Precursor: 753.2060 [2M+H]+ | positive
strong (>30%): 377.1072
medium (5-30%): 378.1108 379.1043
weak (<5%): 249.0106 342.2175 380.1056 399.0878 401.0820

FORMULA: C19H18ClFN2O3
INSTRUMENT: Bruker timsTOF Pro 2
COLLISION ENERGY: 20 eV
CCS: 262.3
